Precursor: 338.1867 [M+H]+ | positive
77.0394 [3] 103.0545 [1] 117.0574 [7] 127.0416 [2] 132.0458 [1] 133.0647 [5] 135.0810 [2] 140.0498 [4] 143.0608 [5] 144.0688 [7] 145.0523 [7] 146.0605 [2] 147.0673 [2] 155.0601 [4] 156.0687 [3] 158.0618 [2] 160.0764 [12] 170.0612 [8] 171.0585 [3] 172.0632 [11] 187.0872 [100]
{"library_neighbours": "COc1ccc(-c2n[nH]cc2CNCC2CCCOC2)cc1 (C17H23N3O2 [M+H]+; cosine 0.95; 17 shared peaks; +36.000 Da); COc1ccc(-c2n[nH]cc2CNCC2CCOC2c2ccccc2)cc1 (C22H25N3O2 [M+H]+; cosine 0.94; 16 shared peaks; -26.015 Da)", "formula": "C20H23N3O2", "fragments": "187.0872 C11H11N2O+, 172.0632 C10H8N2O+, 170.0612 C11H8NO+, 144.0688 C9H8N2+, 143.0608 C9H7N2+, 140.0498 C10H6N+, 133.0647 C9H9O+, 117.0574 C8H7N+", "rdbe": "11", "smiles": "c1(OC)ccc(-c2n[nH]cc2CNCCc2ccc(OC)cc2)cc1", "instrument": "Bruker timsTOF Pro 2", "collision_energy": "stepped 20/40/60 eV", "ccs": "242.4"}
